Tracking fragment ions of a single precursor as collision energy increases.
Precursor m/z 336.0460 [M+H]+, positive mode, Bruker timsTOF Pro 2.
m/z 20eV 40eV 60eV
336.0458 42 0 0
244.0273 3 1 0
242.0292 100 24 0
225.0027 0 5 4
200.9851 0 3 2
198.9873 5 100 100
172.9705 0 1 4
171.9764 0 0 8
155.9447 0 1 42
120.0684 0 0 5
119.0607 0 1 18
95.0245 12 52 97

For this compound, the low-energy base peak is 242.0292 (C9H13BrN3+) and the high-energy base peak is 198.9873 (C7H8BrN2+).
{"fragments": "242.0292 C9H13BrN3+, 198.9873 C7H8BrN2+, 155.9447 C5H3BrN+, 119.0607 C7H7N2+, 95.0245 C4H3N2O+", "formula": "C13H14BrN5O", "smiles": "O=C(c1cn[nH]c1)N1CCN(c2ccc(Br)cn2)CC1"}
